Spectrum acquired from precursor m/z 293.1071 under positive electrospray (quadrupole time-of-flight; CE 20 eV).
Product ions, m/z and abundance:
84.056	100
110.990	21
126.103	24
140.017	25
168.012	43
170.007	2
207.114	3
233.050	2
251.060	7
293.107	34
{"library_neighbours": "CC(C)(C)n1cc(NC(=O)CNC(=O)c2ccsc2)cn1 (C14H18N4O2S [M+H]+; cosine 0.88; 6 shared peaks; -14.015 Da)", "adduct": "[M+H]+", "formula": "C13H16N4O2S", "fragments": "168.012 C7H6NO2S+; 140.017 C6H6NOS+; 126.103 C6H12N3+; 110.990 C5H3OS+; 84.056 C3H6N3+", "name": "N-[1-(propan-2-yl)-1H-pyrazol-5-yl]-2-[(thiophen-2-yl)formamido]acetamide", "smiles": "CC(C)n1nccc1NC(=O)CNC(=O)c1cccs1"}
